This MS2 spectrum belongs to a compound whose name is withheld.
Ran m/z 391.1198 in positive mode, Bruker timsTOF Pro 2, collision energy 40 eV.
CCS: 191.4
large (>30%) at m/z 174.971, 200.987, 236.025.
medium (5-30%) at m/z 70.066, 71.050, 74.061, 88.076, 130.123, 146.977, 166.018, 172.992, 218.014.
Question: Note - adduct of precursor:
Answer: [M+H]+
Question: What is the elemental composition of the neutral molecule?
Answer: C17H24Cl2N2O4
Question: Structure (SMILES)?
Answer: CC(C)OC1CC(NC(=O)NCC(O)COc2cccc(Cl)c2Cl)C1
Question: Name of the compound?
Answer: 1-[3-(2,3-dichlorophenoxy)-2-hydroxypropyl]-3-[3-(propan-2-yloxy)cyclobutyl]urea
